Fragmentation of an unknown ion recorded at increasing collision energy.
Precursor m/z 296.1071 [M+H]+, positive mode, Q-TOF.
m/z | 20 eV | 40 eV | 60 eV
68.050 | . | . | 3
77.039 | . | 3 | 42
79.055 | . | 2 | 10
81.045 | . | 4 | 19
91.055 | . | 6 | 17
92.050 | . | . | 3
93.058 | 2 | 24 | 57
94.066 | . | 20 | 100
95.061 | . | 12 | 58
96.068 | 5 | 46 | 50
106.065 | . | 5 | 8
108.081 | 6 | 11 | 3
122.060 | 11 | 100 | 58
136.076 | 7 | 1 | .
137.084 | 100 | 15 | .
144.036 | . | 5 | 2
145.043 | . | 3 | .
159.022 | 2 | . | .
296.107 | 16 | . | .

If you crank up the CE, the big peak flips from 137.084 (C8H11NO+) to 94.066 (C6H8N+).
FRAGMENTS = 137.084 C8H11NO+, 122.060 C7H8NO+, 108.081 C7H10N+, 96.068 C5H8N2+, 95.061 C5H7N2+, 94.066 C6H8N+, 93.058 C6H7N+, 91.055 C7H7+
FORMULA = C13H17N3O3S
SMILES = COc1ccc(C)cc1NS(=O)(=O)c1cn(C)nc1C
